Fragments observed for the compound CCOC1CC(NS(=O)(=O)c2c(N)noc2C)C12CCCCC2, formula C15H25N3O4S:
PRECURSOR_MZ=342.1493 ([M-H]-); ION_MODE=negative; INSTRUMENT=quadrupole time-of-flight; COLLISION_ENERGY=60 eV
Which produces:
Tall (>30%): 97.0415 [C4H5N2O-] | Medium (5-30%): 63.9631 [O2S-],64.9706 [HO2S-],96.0326 [C4H4N2O-],111.0186,123.0437,161.0027 [C4H5N2O3S-],161.1075
